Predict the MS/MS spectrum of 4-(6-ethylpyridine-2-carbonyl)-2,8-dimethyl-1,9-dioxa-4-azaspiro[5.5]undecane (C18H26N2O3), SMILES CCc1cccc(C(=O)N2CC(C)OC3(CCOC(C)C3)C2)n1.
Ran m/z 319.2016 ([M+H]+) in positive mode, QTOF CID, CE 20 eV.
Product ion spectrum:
low (≤ 5 %): 106.065, 124.113, 134.060 | mid (5–30 %): 111.081, 152.071, 209.129, 275.176, 301.192 | high (> 30 %): 168.139, 191.118, 319.202
